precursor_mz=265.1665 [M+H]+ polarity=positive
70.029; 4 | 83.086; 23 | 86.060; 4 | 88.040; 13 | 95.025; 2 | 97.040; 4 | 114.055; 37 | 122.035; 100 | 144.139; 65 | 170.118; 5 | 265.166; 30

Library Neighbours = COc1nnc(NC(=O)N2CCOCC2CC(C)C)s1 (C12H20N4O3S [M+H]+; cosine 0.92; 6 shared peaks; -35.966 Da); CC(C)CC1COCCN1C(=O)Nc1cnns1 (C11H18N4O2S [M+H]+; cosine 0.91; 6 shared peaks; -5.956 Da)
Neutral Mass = 264.1586
Candidate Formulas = C10H21FN4O3 (-2.1 ppm), C13H20N4O2 (+2.3 ppm), C11H25N2O3P (-4.0 ppm), C12H25ClN2O2 (-4.7 ppm), C12H24O6 (+7.3 ppm); 7 CHNOPSFCl formulas within 10 ppm
Formula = C13H20N4O2
Fragments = 144.139 C8H18NO+, 122.035 C5H4N3O+, 114.055 C5H8NO2+, 88.040 C3H6NO2+, 83.086 C6H11+
Smiles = CC(C)CC1COCCN1C(=O)Nc1ccnnc1
Instrument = Bruker timsTOF Pro 2
Collision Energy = stepped 20/40/60 eV
Ccs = 167.5
